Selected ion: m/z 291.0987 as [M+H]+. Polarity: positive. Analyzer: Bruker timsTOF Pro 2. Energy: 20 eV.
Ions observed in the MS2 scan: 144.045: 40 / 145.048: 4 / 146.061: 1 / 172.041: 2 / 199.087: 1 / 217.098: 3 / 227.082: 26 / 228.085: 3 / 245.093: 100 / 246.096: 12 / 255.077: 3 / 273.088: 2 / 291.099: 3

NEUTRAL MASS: 290.0903
PRECURSOR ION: C14H15N2O5+
FRAGMENTS: 245.093 C13H13N2O3+, 227.082 C13H11N2O2+, 144.045 C9H6NO+
NEUTRAL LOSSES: CH2O2 (formic acid (or H2O + CO)) to 245.093
FORMULA: C14H14N2O5
RDBE: 9
GROUPS: carboxylic acid; amide; alcohol; benzene ring
SMILES: CC(O)(CNC(=O)c1cc(-c2ccccc2)no1)C(=O)O
